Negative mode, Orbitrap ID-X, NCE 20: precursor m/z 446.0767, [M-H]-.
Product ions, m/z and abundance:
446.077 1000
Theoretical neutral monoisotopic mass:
447.0842
Candidate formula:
C21H22ClN3O2S2
